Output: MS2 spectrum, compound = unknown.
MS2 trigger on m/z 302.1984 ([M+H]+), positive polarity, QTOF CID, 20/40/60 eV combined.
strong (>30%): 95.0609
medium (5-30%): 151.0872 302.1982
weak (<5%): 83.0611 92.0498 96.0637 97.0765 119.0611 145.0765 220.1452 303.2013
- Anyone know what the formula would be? C16H23N5O
- Moieties: methoxy; tertiary amine; piperidine; imidazole; pyrimidine
- Compound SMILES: COCc1nccc(C2CCCN(Cc3cncn3C)C2)n1
